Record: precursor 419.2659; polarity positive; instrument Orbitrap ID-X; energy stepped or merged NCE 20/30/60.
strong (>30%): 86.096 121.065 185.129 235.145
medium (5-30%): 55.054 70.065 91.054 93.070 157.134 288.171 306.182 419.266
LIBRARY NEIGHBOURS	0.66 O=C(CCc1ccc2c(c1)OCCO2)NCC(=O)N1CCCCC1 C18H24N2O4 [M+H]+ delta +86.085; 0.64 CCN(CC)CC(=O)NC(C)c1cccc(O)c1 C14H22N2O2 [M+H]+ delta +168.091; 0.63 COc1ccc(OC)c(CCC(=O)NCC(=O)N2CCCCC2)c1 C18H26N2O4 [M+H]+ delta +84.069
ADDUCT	[M+H]+
FORMULA	C22H34N4O4
FRAGMENTS	235.145 C13H19N2O2+; 185.129 C9H17N2O2+; 86.096 C5H12N+
CLASS	Organic acids and derivatives > Carboxylic acids and derivatives > Amino acids, peptides, and analogues
SMILES	CC=CC=CC=CC(=O)N(C)C(C(=O)NC(C)C(=O)N1CCCC1C(N)=O)C(C)C
